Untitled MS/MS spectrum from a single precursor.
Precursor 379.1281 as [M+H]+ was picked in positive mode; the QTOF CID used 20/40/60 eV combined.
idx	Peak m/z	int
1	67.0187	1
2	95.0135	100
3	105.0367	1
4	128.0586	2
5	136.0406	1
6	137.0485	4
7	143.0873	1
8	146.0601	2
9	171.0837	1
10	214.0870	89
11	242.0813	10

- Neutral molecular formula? C21H18N2O5
- Propose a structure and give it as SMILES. c1(C(=O)NC(Cc2ccccc2)C(=O)Nc2ccc3c(c2)OCO3)ccco1
- Putative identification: N-(1,3-dioxaindan-5-yl)-2-[(furan-2-yl)formamido]-3-phenylpropanamide
